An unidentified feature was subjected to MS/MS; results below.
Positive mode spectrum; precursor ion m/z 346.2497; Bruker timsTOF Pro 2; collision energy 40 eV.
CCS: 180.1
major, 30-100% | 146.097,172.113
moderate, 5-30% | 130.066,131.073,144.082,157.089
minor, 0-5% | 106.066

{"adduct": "[M+H]+", "formula": "C20H31N3O2", "smiles": "CC(=O)N1CCC(Nc2ccccc2CN2CC(C)OC(C)C2)CC1"}
